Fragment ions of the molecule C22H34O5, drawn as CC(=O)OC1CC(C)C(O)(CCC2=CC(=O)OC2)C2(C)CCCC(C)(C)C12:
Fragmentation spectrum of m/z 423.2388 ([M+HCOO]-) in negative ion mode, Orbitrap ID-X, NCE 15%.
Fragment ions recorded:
MAJOR [> 30 %]: 44.9975 [CHO2-], 59.0131 [C2H3O2-]
MODERATE [5–30 %]: 423.2367, 377.2309 [C22H33O5-]
MINOR [≤ 5 %]: 317.2098 [C20H29O3-]
